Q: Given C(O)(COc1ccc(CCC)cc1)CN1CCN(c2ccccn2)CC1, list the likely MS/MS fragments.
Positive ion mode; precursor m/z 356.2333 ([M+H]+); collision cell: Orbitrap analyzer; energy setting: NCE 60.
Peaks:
56.049 / 6 "C3H6N+"; 94.065 / 3 "C6H8N+"; 96.044 / 8 "C5H6NO+"
100.075 / 3 "C5H10NO+"; 119.060 / 2 "C7H7N2+"; 121.076 / 100 "C7H9N2+"
147.091 / 18 "C9H11N2+"
